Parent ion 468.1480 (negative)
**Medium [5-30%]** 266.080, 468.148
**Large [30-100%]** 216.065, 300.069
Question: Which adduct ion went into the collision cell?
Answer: [M-H]-
Question: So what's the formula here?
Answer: C25H27NO6S
Question: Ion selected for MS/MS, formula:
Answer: C25H26NO6S-
Question: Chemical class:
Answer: Organoheterocyclic compounds > Quinolines and derivatives > Phenylquinolines
Question: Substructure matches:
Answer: ester; ketone; methoxy; benzene ring; thiophene
Question: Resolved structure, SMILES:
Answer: COC(=O)C1=C(C)NC2=C(C(=O)CC(c3cccs3)C2)C1c1ccc(OC)c(OC)c1OC
Question: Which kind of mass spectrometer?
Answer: Orbitrap ID-X
Question: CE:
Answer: 20% (normalized)
